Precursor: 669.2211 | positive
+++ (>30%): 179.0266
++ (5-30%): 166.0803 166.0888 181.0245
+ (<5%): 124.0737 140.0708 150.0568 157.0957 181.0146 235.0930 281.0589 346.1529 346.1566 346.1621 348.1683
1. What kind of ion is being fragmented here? [2M+H]+
2. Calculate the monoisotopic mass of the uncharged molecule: 334.1084
3. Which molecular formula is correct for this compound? C17H19ClN2O3
4. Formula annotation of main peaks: 179.0266 C10H8ClO+, 157.0957 C7H13N2O2+, 150.0568 C8H8NO2+
5. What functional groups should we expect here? amide; lactam; benzene ring; furan; aryl chloride
6. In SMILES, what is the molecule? CCN1CC(C(=O)NC(C)c2cc3cc(Cl)ccc3o2)CC1=O
7. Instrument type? Bruker timsTOF Pro 2
8. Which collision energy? 60 eV
9. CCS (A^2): 244.9
